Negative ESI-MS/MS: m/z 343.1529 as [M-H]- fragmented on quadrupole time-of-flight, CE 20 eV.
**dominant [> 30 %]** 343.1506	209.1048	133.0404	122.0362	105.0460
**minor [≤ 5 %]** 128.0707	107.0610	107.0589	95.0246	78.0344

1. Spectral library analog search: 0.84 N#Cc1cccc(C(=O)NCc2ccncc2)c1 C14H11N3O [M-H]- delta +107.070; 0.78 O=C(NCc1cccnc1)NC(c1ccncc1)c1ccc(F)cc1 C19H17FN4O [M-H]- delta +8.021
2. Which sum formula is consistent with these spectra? C16H20N6O3
3. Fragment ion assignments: 209.1048 C9H13N4O2-, 133.0404 C7H5N2O-, 122.0362 C5H4N3O-, 105.0460 C6H5N2-, 78.0344 C5H4N-
4. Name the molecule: 3-{1-[2-(morpholin-4-yl)-2-oxoethyl]-1H-pyrazol-4-yl}-1-[(pyridin-3-yl)methyl]urea
5. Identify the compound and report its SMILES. O=C(NCc1cccnc1)Nc1cnn(CC(=O)N2CCOCC2)c1
